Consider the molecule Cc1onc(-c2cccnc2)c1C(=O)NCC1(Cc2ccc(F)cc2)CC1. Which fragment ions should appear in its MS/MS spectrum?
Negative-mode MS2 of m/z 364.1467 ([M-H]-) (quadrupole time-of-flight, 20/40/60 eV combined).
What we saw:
- MAJOR, >30%: 82.0297 [C4H4NO-], 159.0564 [C9H7N2O-], 364.1466 [C21H19FN3O2-]
- MODERATE, 5-30%: 116.0376 [C7H4N2-], 117.0458 [C7H5N2-]
- MINOR, <5%: 104.0500
Collision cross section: 187.8
